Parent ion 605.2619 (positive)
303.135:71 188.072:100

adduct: [2M+H]+
formula: C16H18N2O4
fragments: 303.135 C16H19N2O4+, 188.072 C11H10NO2+
smiles: O=C(O)C1CCCN1C(=O)c1ccc(N2CCCC2=O)cc1
name: (2R)-1-[4-(2-oxopyrrolidin-1-yl)benzoyl]pyrrolidine-2-carboxylic acid
instrument: Bruker timsTOF Pro 2
collision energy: 20/40/60 eV combined
ccs: 238.7
